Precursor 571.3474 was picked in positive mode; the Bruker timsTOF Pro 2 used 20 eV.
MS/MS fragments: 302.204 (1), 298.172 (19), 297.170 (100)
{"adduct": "[2M+Na]+", "formula": "C15H22N4O", "precursor_ion": "C30H44N8NaO2+"}
